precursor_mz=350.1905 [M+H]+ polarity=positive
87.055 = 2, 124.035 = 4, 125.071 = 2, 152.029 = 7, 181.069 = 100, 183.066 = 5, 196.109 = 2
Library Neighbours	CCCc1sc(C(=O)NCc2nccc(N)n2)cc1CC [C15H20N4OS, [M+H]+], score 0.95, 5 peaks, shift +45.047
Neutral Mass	349.1824
Formula	C18H27N3O2S
Groups	amide, urea, piperidine, thiophene
Smiles	CCCc1sc(C(=O)N2CCC(N3CCNC3=O)CC2)cc1CC
Instrument	Bruker timsTOF Pro 2
Collision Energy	40 eV
Ccs	185.9
